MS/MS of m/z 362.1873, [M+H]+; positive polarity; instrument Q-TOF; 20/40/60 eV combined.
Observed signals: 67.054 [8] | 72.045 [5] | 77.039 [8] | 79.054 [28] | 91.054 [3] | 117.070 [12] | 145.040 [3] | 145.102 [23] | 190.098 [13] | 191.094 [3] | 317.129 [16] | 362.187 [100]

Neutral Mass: 361.1790
Formula: C22H23N3O2
Smiles: CN(C)C(=O)c1cccc(-c2noc(C3C4C5CC6C7C5CC4C7C63)n2)c1
Name: N,N-dimethyl-3-(5-{pentacyclo[5.4.0.0^{2,6}.0^{3,10}.0^{5,9}]undecan-8-yl}-1,2,4-oxadiazol-3-yl)benzamide
